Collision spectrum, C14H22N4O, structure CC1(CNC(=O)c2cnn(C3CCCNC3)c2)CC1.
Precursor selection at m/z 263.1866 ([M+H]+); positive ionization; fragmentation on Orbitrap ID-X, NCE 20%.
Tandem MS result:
Abundant (> 30 %): 263.1868	84.0807
Less abundant (5–30 %): 180.1133	178.0976
